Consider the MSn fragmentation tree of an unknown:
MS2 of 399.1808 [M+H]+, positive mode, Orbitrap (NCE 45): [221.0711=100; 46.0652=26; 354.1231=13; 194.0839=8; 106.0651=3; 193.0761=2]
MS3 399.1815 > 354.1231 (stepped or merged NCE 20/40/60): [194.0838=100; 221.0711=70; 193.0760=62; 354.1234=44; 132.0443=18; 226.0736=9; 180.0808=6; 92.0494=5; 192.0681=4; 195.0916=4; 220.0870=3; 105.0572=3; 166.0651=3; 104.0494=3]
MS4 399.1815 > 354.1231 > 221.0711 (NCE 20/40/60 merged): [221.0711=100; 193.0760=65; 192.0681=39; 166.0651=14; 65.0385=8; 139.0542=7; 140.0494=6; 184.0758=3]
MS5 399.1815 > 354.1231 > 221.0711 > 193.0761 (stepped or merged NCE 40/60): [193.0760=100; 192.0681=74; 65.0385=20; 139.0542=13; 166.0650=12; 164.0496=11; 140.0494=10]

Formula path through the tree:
C24H23N4O2+ -(C2H7N)-> C22H16N3O2+ -(C8H7NO)-> C14H9N2O+ -(CO)-> C13H9N2+
FORMULA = C24H22N4O2
SMILES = CN(C)C(=O)Cc1ccc(NC(=O)c2ccc(-n3cnc4ccccc43)cc2)cc1
